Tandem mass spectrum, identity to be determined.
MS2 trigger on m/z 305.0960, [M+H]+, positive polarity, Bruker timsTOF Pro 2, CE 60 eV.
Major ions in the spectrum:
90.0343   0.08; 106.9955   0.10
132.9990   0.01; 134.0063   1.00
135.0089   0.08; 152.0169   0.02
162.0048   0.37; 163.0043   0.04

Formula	C15H16N2O3S
Rdbe	9
Smiles	CC1CN(C(=O)c2cccc3scnc23)CC1(C)C(=O)O
